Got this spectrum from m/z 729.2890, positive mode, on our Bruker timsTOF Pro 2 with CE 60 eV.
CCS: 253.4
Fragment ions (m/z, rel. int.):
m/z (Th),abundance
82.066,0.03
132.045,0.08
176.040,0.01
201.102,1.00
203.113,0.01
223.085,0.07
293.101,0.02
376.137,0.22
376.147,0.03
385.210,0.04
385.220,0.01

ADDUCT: [2M+Na]+
FORMULA: C18H19N5O3
PRECURSOR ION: C36H38N10NaO6+
SMILES: O=C(NC1CC1)c1noc(C2CCCN2Cc2nc3ccccc3o2)n1
NAME: 5-{1-[(1,3-benzoxazol-2-yl)methyl]pyrrolidin-2-yl}-N-cyclopropyl-1,2,4-oxadiazole-3-carboxamide
